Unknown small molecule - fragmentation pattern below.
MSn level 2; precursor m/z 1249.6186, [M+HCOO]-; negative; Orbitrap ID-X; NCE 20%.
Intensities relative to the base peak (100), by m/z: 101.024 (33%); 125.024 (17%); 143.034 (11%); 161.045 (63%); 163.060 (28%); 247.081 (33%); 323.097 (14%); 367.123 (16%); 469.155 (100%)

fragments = 469.155 C18H29O14-; 247.081 C10H15O7-; 163.060 C6H11O5-; 161.045 C6H9O5-; 101.024 C4H5O3-
formula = C59H96O25
class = Lipids and lipid-like molecules > Prenol lipids
groups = ester, alcohol, glycoside
smiles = CC1OC(OC2C(CO)OC(OCC3OC(OC(=O)C45CCC(C)(C)CC4C4=CCC6C7(C)CCC(OC8OCC(O)C(O)C8OC8OC(C)C(O)C(O)C8O)C(C)(C)C7CCC6(C)C4(C)CC5)C(O)C(O)C3O)C(O)C2O)C(O)C(O)C1O
name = Hederasaponin B
